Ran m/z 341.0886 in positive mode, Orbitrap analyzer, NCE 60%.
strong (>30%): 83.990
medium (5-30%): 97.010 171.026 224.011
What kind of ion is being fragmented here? [M+H]+. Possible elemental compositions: C17H16N4S2 (-0.9 ppm), C19H11F3N2O (-3.0 ppm), C15H17ClN2O5 (-3.8 ppm); 47 CHNOPSFCl formulas within 5 ppm. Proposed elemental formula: C17H16N4S2. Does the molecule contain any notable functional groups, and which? thioether, benzene ring. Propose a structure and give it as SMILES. CCCSCc1nnc2sc(-c3ccc4ccccc4c3)nn12.
